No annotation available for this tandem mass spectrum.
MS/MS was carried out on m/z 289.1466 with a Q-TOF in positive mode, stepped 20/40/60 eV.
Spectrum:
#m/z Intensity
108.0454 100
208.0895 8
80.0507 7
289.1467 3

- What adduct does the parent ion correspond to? [M+H]+
- State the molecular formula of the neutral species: C15H17FN4O
- Output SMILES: Cn1cccc1C(=O)N1CCN(c2ccc(F)cn2)CC1
